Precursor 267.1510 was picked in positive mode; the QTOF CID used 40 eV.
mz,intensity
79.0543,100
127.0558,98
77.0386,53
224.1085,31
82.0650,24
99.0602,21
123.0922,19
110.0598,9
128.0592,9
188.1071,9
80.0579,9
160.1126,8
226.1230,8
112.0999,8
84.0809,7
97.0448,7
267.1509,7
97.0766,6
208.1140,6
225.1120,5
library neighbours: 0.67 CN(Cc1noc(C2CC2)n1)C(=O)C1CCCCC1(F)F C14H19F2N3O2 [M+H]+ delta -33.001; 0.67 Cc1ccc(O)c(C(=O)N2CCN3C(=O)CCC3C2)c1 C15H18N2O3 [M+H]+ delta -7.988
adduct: [M+H-CH3OH]+
candidate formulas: C17H27ClO2 (-0.1 ppm), C15H23FN2O3 (+2.2 ppm), C13H20F2N6 (-6.1 ppm), C15H23F5 (-6.9 ppm); 25 CHNOPSFCl formulas within 10 ppm
formula: C15H23FN2O3
groups: amide; methoxy; pyrrolidine
smiles: C1CCN(C(=O)C(F)=C2CCCC2)C1(COC)C(=O)NC
